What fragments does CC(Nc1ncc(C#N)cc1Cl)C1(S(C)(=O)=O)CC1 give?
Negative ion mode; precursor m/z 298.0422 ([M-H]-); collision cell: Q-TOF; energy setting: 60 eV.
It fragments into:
151.0060:7[C7H4ClN2-] 142.0403:7[C8H4N3-] 116.0247:6[C6H2N3-] 115.0292:5[C7H3N2-] 78.9865:100[CH3O2S-] 63.9632:39[O2S-]
